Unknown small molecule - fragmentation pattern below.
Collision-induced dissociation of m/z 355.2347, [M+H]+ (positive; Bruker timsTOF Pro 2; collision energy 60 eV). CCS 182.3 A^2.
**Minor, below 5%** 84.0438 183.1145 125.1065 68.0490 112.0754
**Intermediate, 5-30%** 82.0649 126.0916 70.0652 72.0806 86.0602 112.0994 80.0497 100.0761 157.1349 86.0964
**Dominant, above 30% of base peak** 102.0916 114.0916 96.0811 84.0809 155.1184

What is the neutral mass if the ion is [M+H]+? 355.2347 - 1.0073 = 354.2274 Da.
10 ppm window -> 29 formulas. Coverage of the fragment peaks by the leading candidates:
C17H30N4O4 +2.0 ppm, 100%
C22H30N2O2 -9.3 ppm, 100%
C13H26N10O2 +9.6 ppm, 100%
Fragment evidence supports C17H30N4O4 and C22H30N2O2 equally; accepted formula C17H30N4O4 at +2.0 ppm with RDBE 5.
Fragment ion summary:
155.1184 C8H15N2O+, loss of C9H16N2O3
126.0916 C7H12NO+, loss of C10H19N3O3
114.0916 C6H12NO+, loss of C11H19N3O3
102.0916 C5H12NO+, loss of C12H19N3O3
96.0811 C6H10N+, loss of C11H21N3O4
84.0809 C5H10N+, loss of C12H21N3O4; tetrahydropyridinium (piperidine type)
82.0649 C5H8N+, loss of C12H23N3O4
Substructure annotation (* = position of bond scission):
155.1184 *CCN1CCCN(C*)CC1=O
102.0916 *CCN(*)CCOC
84.0809 *C1CCCN(*)C1
82.0649 *C1CCCN(*)C1
The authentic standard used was N-(1-{2-[4-(2-methoxyethyl)-3-oxo-1,4-diazepan-1-yl]acetyl}piperidin-3-yl)acetamide, C17H30N4O4, SMILES COCCN1CCCN(CC(=O)N2CCCC(NC(C)=O)C2)CC1=O.
